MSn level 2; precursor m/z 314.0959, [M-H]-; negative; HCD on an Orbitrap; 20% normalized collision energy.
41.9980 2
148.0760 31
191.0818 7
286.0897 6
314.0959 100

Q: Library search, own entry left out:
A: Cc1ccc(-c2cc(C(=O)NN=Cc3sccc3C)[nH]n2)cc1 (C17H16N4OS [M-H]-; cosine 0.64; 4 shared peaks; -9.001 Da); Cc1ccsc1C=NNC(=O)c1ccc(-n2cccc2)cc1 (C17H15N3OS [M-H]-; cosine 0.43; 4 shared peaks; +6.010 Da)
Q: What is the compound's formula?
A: C16H17N3O2S
Q: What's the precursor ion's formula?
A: C16H16N3O2S-
Q: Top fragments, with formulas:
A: 191.0818 C10H11N2O2-, 148.0760 C9H10NO-
Q: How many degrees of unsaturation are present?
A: 10
Q: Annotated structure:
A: C(=O)(NN=Cc1sccc1C)c1ccc(NC(=O)CC)cc1
Q: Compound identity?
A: N-[4-({2-[(3-methyl-2-thienyl)methylene]hydrazino}carbonyl)phenyl]propanamide
